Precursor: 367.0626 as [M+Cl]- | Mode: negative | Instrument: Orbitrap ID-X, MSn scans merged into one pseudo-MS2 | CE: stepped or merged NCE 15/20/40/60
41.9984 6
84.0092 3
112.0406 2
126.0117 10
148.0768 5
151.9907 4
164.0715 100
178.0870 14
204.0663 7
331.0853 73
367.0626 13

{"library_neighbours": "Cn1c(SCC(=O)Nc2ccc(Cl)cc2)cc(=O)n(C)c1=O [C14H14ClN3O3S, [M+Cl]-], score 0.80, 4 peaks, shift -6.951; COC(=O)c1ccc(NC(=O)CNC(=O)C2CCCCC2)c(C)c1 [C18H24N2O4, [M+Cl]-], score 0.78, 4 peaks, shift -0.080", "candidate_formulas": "C17H17ClN2O3 (+1.3 ppm), C14H18ClFN2O4 (-2.2 ppm), C9H15F3N4O6 (-3.5 ppm); 37 CHNOPSFCl formulas within 5 ppm", "formula": "C17H17ClN2O3", "diagnostic_ions": "41.9984 = cyanate", "groups": "amide; imide; benzene ring; aryl chloride", "smiles": "O=C(CN1C(=O)C2C3CCC(C3)C2C1=O)Nc1cccc(Cl)c1"}
